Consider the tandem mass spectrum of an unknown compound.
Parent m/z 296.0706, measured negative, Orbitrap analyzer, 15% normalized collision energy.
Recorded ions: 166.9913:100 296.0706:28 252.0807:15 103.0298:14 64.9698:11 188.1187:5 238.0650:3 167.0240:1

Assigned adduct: [M-H]-. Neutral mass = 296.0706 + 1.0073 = 297.0779 Da.
5 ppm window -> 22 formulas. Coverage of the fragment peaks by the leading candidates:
C11H17ClFNO5 -0.2 ppm, 80%
C10H17FNO6P +0.4 ppm, 80%
C12H15N3O4S -1.5 ppm, 99%
C9H13F2N3O6 +2.1 ppm, 70%
C12H15N3O4S accounts for m/z 103.0298 as C6H3N2-, something the runner-up C11H17ClFNO5 cannot do.
Top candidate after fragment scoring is C12H15N3O4S at -1.5 ppm with RDBE 7.
Main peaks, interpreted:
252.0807 C11H14N3O2S-, loss of carbon dioxide (CO2)
238.0650 C10H12N3O2S-, loss of C2H2O2
166.9913 C6H3N2O2S-, loss of C6H11NO2
103.0298 C6H3N2-, loss of C6H11NO4S
64.9698 HO2S-, loss of C12H13N3O2
Parts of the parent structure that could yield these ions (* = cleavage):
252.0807 *CN(CC(C)C)S(=O)(=O)c1cncc(C#N)c1
238.0650 *N(CC(C)C)S(=O)(=O)c1cncc(C#N)c1
166.9913 *S(=O)(=O)c1cncc(C#N)c1
103.0298 *c1cncc(C#N)c1
The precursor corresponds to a C12H15N3O4S species with structure C(C(=O)O)N(CC(C)C)S(=O)(=O)c1cncc(C#N)c1.
